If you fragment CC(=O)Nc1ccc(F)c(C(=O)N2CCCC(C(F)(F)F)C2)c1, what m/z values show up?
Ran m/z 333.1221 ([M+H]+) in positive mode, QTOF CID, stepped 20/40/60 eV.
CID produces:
strong (>30%): 180.0463 333.1233
medium (5-30%): 83.0295 97.0452 110.0404 111.0244 117.0514 138.0354 152.0513
weak (<5%): 77.0201 90.0341 137.0578 139.0196
